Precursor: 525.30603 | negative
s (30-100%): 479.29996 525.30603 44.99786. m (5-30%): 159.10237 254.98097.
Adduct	[M+HCOO]-
Candidate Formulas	C18H41ClF4N8 (-0.1 ppm), C27H44O7 (-1.8 ppm), C25H43F3O5 (+3.3 ppm); 41 CHNOPSFCl formulas within 5 ppm
Formula	C27H44O7
Fragments	479.29996 C27H43O7-; 159.10237 C8H15O3-
Instrument	Orbitrap ID-X
Collision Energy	20% (normalized)
